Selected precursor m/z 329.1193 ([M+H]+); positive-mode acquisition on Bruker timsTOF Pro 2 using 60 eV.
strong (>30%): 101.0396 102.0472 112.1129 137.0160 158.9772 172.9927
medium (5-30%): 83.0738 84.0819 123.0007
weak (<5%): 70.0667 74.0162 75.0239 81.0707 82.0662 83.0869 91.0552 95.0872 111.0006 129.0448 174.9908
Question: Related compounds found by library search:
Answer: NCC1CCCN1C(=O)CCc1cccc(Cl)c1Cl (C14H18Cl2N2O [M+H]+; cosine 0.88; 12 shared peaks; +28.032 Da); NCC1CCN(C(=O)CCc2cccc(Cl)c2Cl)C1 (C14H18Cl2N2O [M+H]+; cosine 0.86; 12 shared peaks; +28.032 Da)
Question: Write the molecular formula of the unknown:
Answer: C16H22Cl2N2O
Question: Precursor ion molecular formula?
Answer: C16H23Cl2N2O+
Question: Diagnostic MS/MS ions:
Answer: 84.0819 = tetrahydropyridinium (piperidine type)
Question: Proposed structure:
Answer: CC(N)C1CCCN(C(=O)CCc2cccc(Cl)c2Cl)C1
